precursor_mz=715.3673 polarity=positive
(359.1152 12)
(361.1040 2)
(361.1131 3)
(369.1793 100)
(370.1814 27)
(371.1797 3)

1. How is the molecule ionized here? [2M+Na]+
2. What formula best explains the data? C19H26N2O4
3. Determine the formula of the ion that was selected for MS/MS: C38H52N4NaO8+
4. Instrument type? Bruker timsTOF Pro 2
5. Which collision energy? 40 eV
6. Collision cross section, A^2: 254.5
